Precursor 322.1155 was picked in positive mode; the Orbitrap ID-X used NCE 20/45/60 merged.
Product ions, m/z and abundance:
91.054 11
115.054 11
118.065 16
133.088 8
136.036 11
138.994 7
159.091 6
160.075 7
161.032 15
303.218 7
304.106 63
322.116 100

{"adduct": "[M+H]+", "precursor_ion": "C16H15F3N3O+", "diagnostic_ions": "91.054 = benzyl/tropylium", "formula": "C16H14F3N3O", "rdbe": "10", "smiles": "Cc1nc(C(=O)N2c3ccccc3CC2C)cc(C(F)(F)F)n1"}
